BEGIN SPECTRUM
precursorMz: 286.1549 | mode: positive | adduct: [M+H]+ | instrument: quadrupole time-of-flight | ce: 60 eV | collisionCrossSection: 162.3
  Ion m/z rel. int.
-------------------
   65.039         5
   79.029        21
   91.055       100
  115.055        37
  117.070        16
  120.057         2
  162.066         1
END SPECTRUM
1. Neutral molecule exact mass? 285.1477
2. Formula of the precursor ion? C16H20N3O2+
3. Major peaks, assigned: 115.055 C9H7+; 91.055 C7H7+; 79.029 C4H3N2+
4. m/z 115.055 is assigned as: C9H7+
5. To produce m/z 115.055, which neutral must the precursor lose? C7H13N3O2
6. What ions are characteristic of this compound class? 91.055 = benzyl/tropylium
7. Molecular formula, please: C16H19N3O2
8. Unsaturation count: 9
9. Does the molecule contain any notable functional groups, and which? amide, methoxy, benzene ring
10. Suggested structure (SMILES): COCC(Cc1ccccc1)N(C)C(=O)c1cnccn1
